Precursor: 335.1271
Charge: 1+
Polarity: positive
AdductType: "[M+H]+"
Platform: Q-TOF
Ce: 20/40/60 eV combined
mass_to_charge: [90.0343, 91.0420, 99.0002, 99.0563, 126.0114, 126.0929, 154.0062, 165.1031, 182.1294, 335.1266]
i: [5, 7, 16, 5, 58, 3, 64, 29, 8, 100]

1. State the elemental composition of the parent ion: C16H20ClN4O2+
2. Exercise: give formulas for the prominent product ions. 165.1031 C9H13N2O+; 154.0062 C7H5ClNO+; 126.0114 C6H5ClN+
3. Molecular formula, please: C16H19ClN4O2
4. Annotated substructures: amide; pyridine; aryl chloride
5. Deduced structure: Cc1nnc(CC2CCC(NC(=O)c3cncc(Cl)c3C)C2)o1
6. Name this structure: 5-chloro-4-methyl-N-[(1S,3R)-3-[(5-methyl-1,3,4-oxadiazol-2-yl)methyl]cyclopentyl]pyridine-3-carboxamide
